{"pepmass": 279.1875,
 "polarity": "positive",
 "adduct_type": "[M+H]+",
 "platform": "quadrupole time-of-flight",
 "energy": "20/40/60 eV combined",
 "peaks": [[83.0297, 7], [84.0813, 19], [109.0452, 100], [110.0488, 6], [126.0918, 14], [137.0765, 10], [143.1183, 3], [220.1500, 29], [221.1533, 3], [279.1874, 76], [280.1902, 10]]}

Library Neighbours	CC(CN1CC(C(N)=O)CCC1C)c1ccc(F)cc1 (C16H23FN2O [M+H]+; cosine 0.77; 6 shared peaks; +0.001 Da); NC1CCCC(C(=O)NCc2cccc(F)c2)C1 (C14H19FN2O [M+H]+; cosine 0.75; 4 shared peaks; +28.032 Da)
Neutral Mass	278.1794
Formula	C16H23FN2O
Fragments	220.1500 C14H19FN+; 109.0452 C7H6F+; 84.0813 C5H10N+
Smiles	CC(=O)NC1CCCN(CC(C)c2ccc(F)cc2)C1
